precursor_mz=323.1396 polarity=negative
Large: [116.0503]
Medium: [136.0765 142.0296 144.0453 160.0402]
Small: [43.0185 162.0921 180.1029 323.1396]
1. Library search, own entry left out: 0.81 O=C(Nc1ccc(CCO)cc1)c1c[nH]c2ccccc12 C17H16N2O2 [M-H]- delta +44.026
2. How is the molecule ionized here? [M-H]-
3. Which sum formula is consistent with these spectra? C19H20N2O3
4. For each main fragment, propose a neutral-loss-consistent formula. 160.0402 C9H6NO2-; 136.0765 C8H10NO-; 116.0503 C8H6N-
5. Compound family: Indoles and derivatives / Indolecarboxylic acids and derivatives
6. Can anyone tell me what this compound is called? dolasetron
7. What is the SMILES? O=C(OC1CC2CC3CC(C1)N2CC3=O)c1c[nH]c2ccccc12
8. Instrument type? Orbitrap ID-X
9. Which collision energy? NCE 60
